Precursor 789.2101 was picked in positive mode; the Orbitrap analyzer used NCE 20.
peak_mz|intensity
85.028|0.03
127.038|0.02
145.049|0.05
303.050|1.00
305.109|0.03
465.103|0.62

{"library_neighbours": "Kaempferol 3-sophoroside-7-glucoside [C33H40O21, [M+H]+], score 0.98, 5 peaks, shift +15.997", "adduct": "[M+H]+", "formula": "C33H40O22", "fragments": "465.103 C21H21O12+, 303.050 C15H11O7+, 145.049 C6H9O4+, 85.028 C4H5O2+", "class": "Phenylpropanoids and polyketides / Flavonoids", "np_class": "Shikimates and Phenylpropanoids / Flavonoids / Flavonols", "groups": "phenol; alcohol; glycoside; benzene ring", "smiles": "O=c1c(OC2OC(CO)C(O)C(O)C2O)c(-c2ccc(O)c(O)c2)oc2cc(OC3OC(COC4OC(CO)C(O)C(O)C4O)C(O)C(O)C3O)cc(O)c12", "name": "Quercetin 3-O-beta-D-glucose-7-O-beta-D-gentiobioside", "reported_from": "Gleditsia triacanthos"}
